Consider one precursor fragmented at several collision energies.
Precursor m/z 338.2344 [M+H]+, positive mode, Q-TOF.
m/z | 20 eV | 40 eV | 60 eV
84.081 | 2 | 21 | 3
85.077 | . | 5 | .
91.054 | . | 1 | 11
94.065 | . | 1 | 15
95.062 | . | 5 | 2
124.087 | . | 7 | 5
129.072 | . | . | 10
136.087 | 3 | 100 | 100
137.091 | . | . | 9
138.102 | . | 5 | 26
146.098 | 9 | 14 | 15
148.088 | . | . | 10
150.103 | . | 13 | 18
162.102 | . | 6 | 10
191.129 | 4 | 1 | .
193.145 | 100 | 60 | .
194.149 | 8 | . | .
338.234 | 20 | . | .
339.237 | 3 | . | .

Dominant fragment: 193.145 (C10H17N4+) at low energy, 136.087 (C7H10N3+) at high energy.
Determine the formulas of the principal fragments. 193.145 C10H17N4+, 162.102 C9H12N3+, 150.103 C8H12N3+, 146.098 C10H12N+, 136.087 C7H10N3+, 91.054 C7H7+, 84.081 C5H10N+. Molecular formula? C20H27N5. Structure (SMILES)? CN1CCN(c2ncc(CN3CCCC3c3ccccc3)cn2)CC1.
